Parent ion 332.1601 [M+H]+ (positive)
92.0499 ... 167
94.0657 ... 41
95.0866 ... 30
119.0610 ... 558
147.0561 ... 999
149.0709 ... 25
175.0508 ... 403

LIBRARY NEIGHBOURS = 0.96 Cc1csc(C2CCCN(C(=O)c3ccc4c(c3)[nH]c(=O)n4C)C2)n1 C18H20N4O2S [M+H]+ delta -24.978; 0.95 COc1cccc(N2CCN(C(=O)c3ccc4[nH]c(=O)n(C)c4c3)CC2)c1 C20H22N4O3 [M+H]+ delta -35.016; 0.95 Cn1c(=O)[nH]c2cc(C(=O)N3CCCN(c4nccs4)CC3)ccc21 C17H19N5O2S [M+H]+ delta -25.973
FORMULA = C17H21N3O4
FRAGMENTS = 175.0508 C9H7N2O2+, 147.0561 C8H7N2O+, 119.0610 C7H7N2+, 95.0866 C7H11+, 94.0657 C6H8N+
RDBE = 9
GROUPS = carboxylic acid, amide, benzene ring, imidazole
SMILES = Cn1c(=O)[nH]c2ccc(C(=O)NCC3(C(=O)O)CCCCC3)cc21
NAME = 1-{[(3-methyl-2-oxo-2,3-dihydro-1H-1,3-benzodiazol-5-yl)formamido]methyl}cyclohexane-1-carboxylic acid
INSTRUMENT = Bruker timsTOF Pro 2
COLLISION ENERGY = 60 eV
CCS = 183.2
